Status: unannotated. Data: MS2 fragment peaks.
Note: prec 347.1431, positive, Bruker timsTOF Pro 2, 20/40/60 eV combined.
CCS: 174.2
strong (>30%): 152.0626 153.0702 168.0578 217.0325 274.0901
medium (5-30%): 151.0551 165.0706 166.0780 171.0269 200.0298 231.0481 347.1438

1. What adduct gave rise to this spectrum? [M+H]+
2. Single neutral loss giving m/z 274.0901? C3H7NO
3. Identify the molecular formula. C18H22N2O3S
4. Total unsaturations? 9
5. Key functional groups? amide; sulfonamide; benzene ring
6. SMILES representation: CCNC(=O)CN(CC)S(=O)(=O)c1ccccc1-c1ccccc1
